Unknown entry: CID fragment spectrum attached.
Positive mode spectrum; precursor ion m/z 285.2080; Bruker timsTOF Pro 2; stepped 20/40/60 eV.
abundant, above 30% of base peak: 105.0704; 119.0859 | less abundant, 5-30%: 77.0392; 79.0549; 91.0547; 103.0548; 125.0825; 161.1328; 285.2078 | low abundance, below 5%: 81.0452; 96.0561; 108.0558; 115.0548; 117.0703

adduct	[M+H]+
formula	C17H24N4
groups	secondary amine; aniline nitrogen; benzene ring; pyrimidine
smiles	Cc1ccccc1C(NCc1nccc(N)n1)C(C)(C)C
name	2-({[2,2-dimethyl-1-(2-methylphenyl)propyl]amino}methyl)pyrimidin-4-amine
